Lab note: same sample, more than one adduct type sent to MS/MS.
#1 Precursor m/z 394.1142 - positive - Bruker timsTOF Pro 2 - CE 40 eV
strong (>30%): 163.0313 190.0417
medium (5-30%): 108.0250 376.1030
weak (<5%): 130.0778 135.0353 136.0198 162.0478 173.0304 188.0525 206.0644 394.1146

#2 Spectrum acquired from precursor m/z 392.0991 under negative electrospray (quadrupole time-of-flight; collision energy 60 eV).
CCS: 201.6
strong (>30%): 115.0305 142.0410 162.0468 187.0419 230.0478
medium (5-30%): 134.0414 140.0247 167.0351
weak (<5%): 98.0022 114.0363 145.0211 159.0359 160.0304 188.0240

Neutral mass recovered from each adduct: 393.1069 from 394.1142 as [M+H]+; 393.1064 from 392.0991 as [M-H]-.
What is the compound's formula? C20H16FN5OS
Product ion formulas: from the [M-H]- precursor, 187.0419 C9H4FN4-, 167.0351 C9H3N4-, 162.0468 C8H5FN3-, 142.0410 C8H4N3-, 140.0247 C8H2N3-
Identify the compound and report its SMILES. Cc1ccc(-c2nc(NC(=O)c3ccc(-n4cncn4)c(F)c3)sc2C)cc1
